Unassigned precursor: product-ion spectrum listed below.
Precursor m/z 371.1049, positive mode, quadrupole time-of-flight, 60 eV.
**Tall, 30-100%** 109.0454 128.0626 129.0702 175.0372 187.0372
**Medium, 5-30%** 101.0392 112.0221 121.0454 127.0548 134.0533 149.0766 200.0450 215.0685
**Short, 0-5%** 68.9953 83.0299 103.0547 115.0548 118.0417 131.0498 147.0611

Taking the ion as [M+H]+, the neutral mass is 371.1049 - 1.0073 = 370.0976 Da.
Of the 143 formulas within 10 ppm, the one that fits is C17H17F3N2O2S (+3.6 ppm, RDBE 9).
Interpretation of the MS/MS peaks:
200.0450 C10H7F3O+, loss of C7H11N2OS
187.0372 C9H6F3O+, loss of C8H12N2OS
175.0372 C8H6F3O+, loss of C9H12N2OS
129.0702 C10H9+, loss of C7H9F3N2O2S
128.0626 C10H8+, loss of C7H10F3N2O2S
Matched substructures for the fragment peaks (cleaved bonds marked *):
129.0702 *c1cccc(C2(*)CCC2)c1
128.0626 *c1cccc(C2(*)CCC2)c1
It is N-[(1S)-1-(1,3-thiazol-2-yl)ethyl]-1-[3-(trifluoromethoxy)phenyl]cyclobutane-1-carboxamide, C17H17F3N2O2S; SMILES string CC(NC(=O)C1(c2cccc(OC(F)(F)F)c2)CCC1)c1nccs1.
